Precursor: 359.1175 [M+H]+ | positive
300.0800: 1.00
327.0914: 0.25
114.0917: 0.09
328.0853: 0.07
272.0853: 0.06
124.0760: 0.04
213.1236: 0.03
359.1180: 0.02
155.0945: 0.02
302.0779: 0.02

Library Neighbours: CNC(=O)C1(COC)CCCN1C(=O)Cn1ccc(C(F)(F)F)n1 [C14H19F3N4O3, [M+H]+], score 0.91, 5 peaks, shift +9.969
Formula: C16H20ClFN2O4
Fragments: 327.0914 C15H17ClFN2O3+; 300.0800 C14H16ClFNO3+; 272.0853 C13H16ClFNO2+; 124.0760 C7H10NO+; 114.0917 C6H12NO+
Smiles: N(C)C(=O)C1(COC)CCCN1C(=O)COc1ccc(F)cc1Cl
Instrument: Bruker timsTOF Pro 2
Collision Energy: 20 eV
Ccs: 175.8
